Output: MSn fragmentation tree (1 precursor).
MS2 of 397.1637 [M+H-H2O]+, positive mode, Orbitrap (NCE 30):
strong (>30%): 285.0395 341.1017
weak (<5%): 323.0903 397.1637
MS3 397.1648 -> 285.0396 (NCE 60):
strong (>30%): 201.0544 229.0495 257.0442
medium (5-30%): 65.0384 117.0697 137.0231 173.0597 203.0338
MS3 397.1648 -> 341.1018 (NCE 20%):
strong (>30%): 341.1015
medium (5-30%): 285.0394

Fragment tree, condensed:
C23H25O6+ -(C8H16)-> C15H9O6+
C23H25O6+ -(C4H8)-> C19H17O6+
Based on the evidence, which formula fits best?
C23H26O7
What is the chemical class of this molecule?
Organoheterocyclic compounds > Benzopyrans
Give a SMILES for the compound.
c1(O)cc2oc3cc(O)c(CC=C(C)C)c(O)c3c(=O)c2c(CCC(C)(C)O)c1O
Chemical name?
Garcinone C
In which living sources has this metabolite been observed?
Garcinia mangostana, Garcinia xipshuanbannaensis
